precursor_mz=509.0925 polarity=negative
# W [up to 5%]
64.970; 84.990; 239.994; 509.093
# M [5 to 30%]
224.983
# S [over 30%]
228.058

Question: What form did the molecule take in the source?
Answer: [M-H]-
Question: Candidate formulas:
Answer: C24H22ClF3N2O3S (+1.2 ppm), C15H18F3N8O7P (+1.9 ppm), C26H29Cl2FOS2 (-4.5 ppm); 295 CHNOPSFCl formulas within 5 ppm
Question: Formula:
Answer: C24H22ClF3N2O3S
Question: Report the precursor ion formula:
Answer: C24H21ClF3N2O3S-
Question: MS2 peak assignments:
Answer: 228.058 C14H11ClN-
Question: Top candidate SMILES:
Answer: O=S(=O)(NCCCN1c2ccccc2CCc2ccc(Cl)cc21)c1ccc(OC(F)(F)F)cc1
Question: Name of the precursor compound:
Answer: RTC-5
Question: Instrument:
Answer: Orbitrap ID-X
Question: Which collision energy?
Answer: NCE 45
